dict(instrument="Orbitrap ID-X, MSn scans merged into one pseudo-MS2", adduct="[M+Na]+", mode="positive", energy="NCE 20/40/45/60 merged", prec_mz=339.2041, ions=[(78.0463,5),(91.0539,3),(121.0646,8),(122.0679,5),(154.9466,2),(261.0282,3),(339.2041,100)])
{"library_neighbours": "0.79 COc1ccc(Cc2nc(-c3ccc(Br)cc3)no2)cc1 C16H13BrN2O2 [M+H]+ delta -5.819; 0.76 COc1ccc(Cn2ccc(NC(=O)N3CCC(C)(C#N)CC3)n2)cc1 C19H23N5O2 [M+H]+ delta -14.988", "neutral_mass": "316.2151", "candidate_formulas": "C19H28N2O2 (-0.6 ppm), C16H29FN2O3 (-4.2 ppm), C12H25FN8O (+4.2 ppm); 7 CHNOPSFCl formulas within 5 ppm", "formula": "C19H28N2O2", "diagnostic_ions": "91.0539 = benzyl/tropylium", "groups": "amide; benzene ring; pyrrolidine", "smiles": "CC(C)(C)C(=O)NCCC(=O)N1CCCC1Cc1ccccc1"}
